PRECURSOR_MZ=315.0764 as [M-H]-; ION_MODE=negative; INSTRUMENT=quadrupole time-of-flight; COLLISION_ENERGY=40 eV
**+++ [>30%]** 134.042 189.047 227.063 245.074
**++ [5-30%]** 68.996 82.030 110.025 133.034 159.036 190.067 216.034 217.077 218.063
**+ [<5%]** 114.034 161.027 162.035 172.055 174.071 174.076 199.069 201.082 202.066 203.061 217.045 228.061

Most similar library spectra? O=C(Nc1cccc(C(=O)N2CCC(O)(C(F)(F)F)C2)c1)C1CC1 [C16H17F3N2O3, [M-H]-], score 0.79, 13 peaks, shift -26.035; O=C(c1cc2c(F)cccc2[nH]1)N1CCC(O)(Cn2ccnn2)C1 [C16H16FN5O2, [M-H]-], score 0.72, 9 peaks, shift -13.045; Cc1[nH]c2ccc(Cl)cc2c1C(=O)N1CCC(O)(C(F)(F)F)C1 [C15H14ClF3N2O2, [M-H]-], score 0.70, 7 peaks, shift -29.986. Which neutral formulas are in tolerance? C14H12F4N2O2 (+0.6 ppm), C15H8N8O (+5.0 ppm), C13H26Cl2S2 (-5.1 ppm), C8H15ClF2N6O3 (-8.1 ppm); 68 CHNOPSFCl formulas within 10 ppm. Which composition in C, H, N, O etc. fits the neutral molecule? C14H12F4N2O2. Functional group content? amide, alcohol, benzene ring, indole, pyrrolidine, trifluoromethyl, aryl fluoride. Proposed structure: O=C(c1cc2c(F)cccc2[nH]1)N1CCC(O)(C(F)(F)F)C1.
